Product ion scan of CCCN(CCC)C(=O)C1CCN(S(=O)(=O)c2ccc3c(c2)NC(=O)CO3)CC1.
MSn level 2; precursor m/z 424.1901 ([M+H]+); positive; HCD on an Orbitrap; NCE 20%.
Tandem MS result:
102.128 532 C6H16N+
212.002 36 C8H6NO4S+
241.028 108 C9H9N2O4S+
275.143 27 C12H23N2O3S+
295.075 589 C13H15N2O4S+
323.070 502 C14H15N2O5S+
424.190 999 C20H30N3O5S+
